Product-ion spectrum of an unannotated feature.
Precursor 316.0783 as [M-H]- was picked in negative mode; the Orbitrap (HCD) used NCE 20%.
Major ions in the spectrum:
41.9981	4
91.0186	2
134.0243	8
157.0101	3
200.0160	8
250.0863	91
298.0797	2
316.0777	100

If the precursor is [M-H]-, then M = 316.0783 + 1.0073 = 317.0856 Da.
Filtering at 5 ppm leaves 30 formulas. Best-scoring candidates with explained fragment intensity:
C12H14ClF2N5O +0.3 ppm, 91%
C11H14F2N5O2P +0.8 ppm, 91%
C7H11F4N7O3 -1.2 ppm, 92%
C17H13F2NO3 -2.4 ppm, 98%
C10H13F2N7OS -4.6 ppm, 98%
Parsimony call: C17H13F2NO3 (-2.4 ppm, RDBE 11) beats C10H13F2N7OS, which covers the fragments equally but needs more heteroatom kinds.
Fragments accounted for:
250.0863 C16H12NO2-, loss of CF2O
200.0160 C8H4F2NO3-, loss of C9H8
157.0101 C7H3F2O2-, loss of C10H9NO
134.0243 C7H4NO2-, loss of C10H8F2O
41.9981 CNO-, loss of C16H12F2O2; cyanate
Give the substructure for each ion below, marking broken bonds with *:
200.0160 *NC(=O)c1ccc2c(c1)OC(F)(F)O2
157.0101 *c1ccc2c(c1)OC(F)(F)O2
So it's O=C(NC1Cc2ccccc2C1)c1ccc2c(c1)OC(F)(F)O2, which fits C17H13F2NO3.
